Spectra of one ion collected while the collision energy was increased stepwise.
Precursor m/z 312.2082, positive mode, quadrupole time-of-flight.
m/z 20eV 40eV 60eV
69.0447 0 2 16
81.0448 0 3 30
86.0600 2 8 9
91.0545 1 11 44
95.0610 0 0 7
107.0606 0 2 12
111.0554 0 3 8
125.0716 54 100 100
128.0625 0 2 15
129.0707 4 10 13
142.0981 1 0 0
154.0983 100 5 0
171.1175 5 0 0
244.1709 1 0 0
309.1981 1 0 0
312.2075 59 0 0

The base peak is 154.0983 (C7H12N3O+) when the collision energy is low and 125.0716 (C6H9N2O+) when it is high.
adduct	[M+H]+
formula	C19H25N3O
name	1-{6-phenyl-7-azabicyclo[4.2.0]octan-7-yl}-3-(1H-pyrazol-1-yl)propan-2-ol
smiles	c1cccc(C23CCCCC2CN3CC(O)Cn2cccn2)c1
